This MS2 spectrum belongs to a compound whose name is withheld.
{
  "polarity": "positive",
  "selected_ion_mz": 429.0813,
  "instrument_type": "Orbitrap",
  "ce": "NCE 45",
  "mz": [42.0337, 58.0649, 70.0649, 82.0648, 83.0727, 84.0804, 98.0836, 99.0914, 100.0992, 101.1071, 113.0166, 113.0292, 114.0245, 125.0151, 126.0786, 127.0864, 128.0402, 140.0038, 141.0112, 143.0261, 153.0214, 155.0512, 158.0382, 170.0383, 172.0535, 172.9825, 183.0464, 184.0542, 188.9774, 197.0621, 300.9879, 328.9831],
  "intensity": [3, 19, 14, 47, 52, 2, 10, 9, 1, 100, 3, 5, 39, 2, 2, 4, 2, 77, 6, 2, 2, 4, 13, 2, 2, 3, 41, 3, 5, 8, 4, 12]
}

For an [M+H]+ ion, the uncharged species has mass 429.0813 - 1.0073 = 428.0740 Da.
Mass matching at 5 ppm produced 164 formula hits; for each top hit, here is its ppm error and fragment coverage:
C17H21ClN4O3S2 -0.8 ppm, 96%
C14H15F2N8O2PS -1.0 ppm, 98%
C12H22Cl2N8OS2 +1.2 ppm, 97%
C15H15ClF2N8OS -1.4 ppm, 98%
Fragments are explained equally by C17H21ClN4O3S2 and C14H15F2N8O2PS; identified formula C17H21ClN4O3S2 (-0.8 ppm, RDBE 9).
Main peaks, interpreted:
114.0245 C4H6N2S+, loss of C13H16ClN2O3S
101.1071 C5H13N2+, loss of C12H9ClN2O3S2
83.0727 C5H9N+, loss of C12H13ClN3O3S2
82.0648 C5H8N+, loss of C12H14ClN3O3S2
58.0649 C3H8N+, loss of C14H14ClN3O3S2
Annotation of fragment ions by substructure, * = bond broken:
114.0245 *Cc1csc(N*)n1
101.1071 *N1CCN(C)CC1
83.0727 *CCN(C)CC*
82.0648 *CCN(C)CC*
Superclass/class: Benzenesulfonamides
These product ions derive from Cc1c(Cl)cccc1S(=O)(=O)Nc1nc(CC(=O)N2CCN(C)CC2)cs1, molecular formula C17H21ClN4O3S2.
